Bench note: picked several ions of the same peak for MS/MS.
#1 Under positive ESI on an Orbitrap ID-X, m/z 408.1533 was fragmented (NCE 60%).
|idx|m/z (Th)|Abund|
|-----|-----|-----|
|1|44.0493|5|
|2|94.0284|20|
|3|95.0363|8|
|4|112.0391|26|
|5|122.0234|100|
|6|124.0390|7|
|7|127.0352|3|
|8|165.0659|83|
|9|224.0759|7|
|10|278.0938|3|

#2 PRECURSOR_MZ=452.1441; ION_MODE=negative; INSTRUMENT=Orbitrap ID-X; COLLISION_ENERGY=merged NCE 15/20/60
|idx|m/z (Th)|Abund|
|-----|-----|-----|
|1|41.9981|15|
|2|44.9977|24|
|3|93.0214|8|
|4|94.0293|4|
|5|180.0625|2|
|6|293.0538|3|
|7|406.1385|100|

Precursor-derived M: 407.1460 from 408.1533 as [M+H]+; 407.1459 from 452.1441 as [M+HCOO]-.
What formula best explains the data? C20H20F3N3O3
Which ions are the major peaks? from the [M+HCOO]- precursor, 406.1385 C20H19F3N3O3-, 293.0538 C14H8F3N2O2-, 94.0293 C5H4NO-, 93.0214 C5H3NO-, 41.9981 CNO-
Which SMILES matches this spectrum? CC(C)Oc1cncc(C(=O)N2CCNC(=O)C2c2ccc(C(F)(F)F)cc2)c1
